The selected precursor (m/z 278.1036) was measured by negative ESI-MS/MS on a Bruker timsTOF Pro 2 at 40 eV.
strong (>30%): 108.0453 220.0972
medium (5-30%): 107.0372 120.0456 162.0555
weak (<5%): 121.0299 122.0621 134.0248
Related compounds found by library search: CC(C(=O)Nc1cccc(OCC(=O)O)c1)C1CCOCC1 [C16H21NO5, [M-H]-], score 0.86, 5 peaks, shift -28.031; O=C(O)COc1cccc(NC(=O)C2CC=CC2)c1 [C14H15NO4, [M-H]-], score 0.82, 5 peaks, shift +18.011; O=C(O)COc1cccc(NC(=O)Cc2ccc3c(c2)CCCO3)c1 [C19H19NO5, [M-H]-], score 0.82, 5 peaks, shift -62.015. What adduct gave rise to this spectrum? [M-H]-. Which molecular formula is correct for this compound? C14H17NO5. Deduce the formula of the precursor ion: C14H16NO5-. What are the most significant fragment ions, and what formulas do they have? 220.0972 C12H14NO3-; 162.0555 C9H8NO2-; 122.0621 C7H8NO-; 121.0299 C7H5O2-; 120.0456 C7H6NO-; 108.0453 C6H6NO-. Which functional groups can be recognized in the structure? carboxylic acid, amide, methoxy, benzene ring. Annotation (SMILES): O(CC(=O)O)c1cccc(NC(=O)C2CC(OC)C2)c1. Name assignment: 2-[3-(3-methoxycyclobutaneamido)phenoxy]acetic acid.
